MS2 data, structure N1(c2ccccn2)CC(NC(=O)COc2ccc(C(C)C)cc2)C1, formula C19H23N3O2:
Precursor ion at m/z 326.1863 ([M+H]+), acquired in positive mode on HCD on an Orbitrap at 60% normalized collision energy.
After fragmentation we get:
strong (>30%): 133.0756
medium (5-30%): 107.0600 119.0599 131.0600 132.0679 148.0864
weak (<5%): 94.0523 95.0599 96.0443 176.0825
